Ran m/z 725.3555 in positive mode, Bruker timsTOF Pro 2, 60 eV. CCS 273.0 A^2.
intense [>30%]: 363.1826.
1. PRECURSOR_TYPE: [2M+H]+
2. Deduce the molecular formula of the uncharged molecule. C21H22N4O2
3. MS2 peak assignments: 363.1826 C21H23N4O2+
4. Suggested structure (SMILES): Cc1ccc(C(=O)N2CCCC2c2cnn(C)c2)cc1Oc1ccncc1
5. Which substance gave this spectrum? 4-{2-methyl-5-[2-(1-methyl-1H-pyrazol-4-yl)pyrrolidine-1-carbonyl]phenoxy}pyridine
